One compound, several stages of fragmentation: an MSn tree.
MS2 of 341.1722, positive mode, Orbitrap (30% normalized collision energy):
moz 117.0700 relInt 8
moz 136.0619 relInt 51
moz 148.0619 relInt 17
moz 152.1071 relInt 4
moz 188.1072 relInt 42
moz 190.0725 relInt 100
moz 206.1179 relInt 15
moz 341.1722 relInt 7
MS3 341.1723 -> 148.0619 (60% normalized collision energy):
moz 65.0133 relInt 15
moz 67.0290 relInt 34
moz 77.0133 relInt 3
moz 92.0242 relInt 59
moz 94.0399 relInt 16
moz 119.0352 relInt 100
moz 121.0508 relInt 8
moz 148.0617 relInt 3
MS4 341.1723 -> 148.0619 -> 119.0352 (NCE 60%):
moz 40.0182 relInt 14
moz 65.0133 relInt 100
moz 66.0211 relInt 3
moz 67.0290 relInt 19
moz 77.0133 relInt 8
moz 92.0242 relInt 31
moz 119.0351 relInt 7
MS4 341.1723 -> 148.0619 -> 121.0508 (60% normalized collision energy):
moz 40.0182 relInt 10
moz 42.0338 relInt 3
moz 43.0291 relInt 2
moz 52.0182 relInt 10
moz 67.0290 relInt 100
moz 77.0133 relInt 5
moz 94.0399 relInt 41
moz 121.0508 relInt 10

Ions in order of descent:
C17H21N6O2+ -(C11H15NO2)-> C6H6N5+ -(CH3N)-> C5H3N4+
C17H21N6O2+ -(C11H15NO2)-> C6H6N5+ -(CHN)-> C5H5N4+
Adduct	[M+H]+
Formula	C17H20N6O2
Class	Organic acids and derivatives / Carboxylic acids and derivatives
Smiles	O=C(CCNc1ncnc2nc[nH]c12)NC(CO)Cc1ccccc1
